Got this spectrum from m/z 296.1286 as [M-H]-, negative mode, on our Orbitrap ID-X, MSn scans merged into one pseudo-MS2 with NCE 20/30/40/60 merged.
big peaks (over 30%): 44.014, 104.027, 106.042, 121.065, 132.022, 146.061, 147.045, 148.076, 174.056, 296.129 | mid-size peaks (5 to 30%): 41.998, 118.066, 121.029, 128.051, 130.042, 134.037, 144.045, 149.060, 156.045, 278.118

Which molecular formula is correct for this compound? C18H19NO3
Connectivity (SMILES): COc1cccc(CC(=O)NC2c3ccccc3CC2O)c1
